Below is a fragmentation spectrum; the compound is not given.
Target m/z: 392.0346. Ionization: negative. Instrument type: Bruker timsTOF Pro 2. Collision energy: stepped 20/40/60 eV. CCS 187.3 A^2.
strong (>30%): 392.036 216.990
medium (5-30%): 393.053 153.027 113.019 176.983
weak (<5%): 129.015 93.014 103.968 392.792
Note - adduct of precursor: [M-H]-. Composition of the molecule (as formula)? C17H13F2N3O2S2. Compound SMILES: O=S(=O)(Nc1nnc(C2(c3ccccc3)CC2)s1)c1cc(F)cc(F)c1.
